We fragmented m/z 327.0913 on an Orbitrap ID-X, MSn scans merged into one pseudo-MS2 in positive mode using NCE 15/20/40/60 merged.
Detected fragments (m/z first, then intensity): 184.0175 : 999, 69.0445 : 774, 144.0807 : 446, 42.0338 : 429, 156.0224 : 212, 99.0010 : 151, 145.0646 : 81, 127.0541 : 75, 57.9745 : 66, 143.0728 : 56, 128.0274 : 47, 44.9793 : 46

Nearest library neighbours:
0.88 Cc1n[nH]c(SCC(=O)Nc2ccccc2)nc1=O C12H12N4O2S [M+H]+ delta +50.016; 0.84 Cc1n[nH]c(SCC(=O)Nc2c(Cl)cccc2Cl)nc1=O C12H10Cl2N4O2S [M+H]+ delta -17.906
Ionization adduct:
[M+H]+
Which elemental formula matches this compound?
C16H14N4O2S
2D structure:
Cc1n[nH]c(SCC(=O)Nc2ccc3ccccc3c2)nc1=O
